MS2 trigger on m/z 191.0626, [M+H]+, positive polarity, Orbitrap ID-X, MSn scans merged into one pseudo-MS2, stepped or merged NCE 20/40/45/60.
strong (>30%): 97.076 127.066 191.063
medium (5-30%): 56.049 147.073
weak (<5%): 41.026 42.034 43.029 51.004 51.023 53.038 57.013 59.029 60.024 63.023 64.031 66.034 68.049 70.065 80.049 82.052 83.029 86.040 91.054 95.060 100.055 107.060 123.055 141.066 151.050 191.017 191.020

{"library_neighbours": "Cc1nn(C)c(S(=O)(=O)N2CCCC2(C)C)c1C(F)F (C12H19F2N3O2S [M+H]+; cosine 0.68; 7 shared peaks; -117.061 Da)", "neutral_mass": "190.0554", "candidate_formulas": "C7H8F2N2O2 (-0.3 ppm), C12H11Cl (+2.1 ppm), C9H12ClFO (-3.9 ppm); 4 CHNOPSFCl formulas within 5 ppm", "formula": "C7H8F2N2O2", "fragments": "147.073 C6H9F2N2+, 127.066 C6H8FN2+, 97.076 C5H9N2+", "smiles": "Cc1nn(C)c(C(F)F)c1C(=O)O"}
